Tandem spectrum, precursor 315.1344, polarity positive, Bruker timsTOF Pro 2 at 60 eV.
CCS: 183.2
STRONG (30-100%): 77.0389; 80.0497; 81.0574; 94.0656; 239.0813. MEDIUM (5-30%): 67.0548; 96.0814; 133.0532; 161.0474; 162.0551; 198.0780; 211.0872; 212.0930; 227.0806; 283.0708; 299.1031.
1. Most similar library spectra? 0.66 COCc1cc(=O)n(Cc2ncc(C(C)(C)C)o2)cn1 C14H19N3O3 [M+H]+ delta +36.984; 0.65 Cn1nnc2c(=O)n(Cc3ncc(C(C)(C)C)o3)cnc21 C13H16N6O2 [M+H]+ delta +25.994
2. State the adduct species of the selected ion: [M+H]+
3. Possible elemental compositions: C17H18N2O4 (+1.5 ppm), C10H15F5N6 (-2.3 ppm), C9H22N4O6S (+3.6 ppm); 47 CHNOPSFCl formulas within 10 ppm
4. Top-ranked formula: C17H18N2O4
5. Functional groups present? carboxylic acid; phenol; methoxy; benzene ring; pyrimidine
6. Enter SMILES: COc1ccc(C=Cc2ncc(C(=O)O)c(C(C)C)n2)cc1O
